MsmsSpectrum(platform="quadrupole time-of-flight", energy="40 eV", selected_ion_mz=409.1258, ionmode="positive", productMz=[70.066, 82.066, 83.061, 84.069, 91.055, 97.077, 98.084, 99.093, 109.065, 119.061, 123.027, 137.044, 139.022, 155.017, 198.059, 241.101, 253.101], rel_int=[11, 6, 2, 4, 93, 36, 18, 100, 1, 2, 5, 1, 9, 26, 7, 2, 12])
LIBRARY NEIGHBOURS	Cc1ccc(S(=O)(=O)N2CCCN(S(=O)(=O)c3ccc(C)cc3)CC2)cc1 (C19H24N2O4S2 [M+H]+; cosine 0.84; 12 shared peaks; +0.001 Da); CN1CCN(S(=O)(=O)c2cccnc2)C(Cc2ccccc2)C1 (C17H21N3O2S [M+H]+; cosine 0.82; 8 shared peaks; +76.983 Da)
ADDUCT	[M+H]+
CANDIDATE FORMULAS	C19H24N2O4S2 (+1.9 ppm), C17H15F3N6O3 (+6.7 ppm), C13H20F4N2O8 (+7.2 ppm); 205 CHNOPSFCl formulas within 10 ppm
FORMULA	C19H24N2O4S2
FRAGMENTS	99.093 C5H11N2+, 97.077 C5H9N2+, 91.055 C7H7+
SMILES	Cc1ccc(S(=O)(=O)N2CCN(S(=O)(=O)c3ccc(C)cc3)C(C)C2)cc1
